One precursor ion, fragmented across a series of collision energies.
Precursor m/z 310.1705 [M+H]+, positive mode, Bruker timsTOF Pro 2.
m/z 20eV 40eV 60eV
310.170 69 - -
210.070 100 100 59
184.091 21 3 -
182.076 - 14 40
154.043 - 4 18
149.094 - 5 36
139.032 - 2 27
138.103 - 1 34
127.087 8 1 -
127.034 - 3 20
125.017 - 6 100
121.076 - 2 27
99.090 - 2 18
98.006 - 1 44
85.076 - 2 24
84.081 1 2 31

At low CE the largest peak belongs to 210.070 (C9H12N3OS+); by high CE, 125.017 (C5H5N2S+) is largest.
- Neutral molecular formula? C14H23N5OS
- 2D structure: CN1CCN(c2ncc(C(=O)NC3CCCNC3)s2)CC1
